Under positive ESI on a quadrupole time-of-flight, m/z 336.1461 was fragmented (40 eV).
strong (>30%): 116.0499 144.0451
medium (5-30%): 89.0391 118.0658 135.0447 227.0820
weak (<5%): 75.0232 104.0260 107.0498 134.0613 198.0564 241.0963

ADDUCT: [M+H]+
FORMULA: C18H17N5O2
SMILES: CNC(=O)c1ccc(NC(=O)c2cccc(-n3ccnn3)c2)c(C)c1
NAME: N,3-dimethyl-4-[3-(1H-1,2,3-triazol-1-yl)benzamido]benzamide
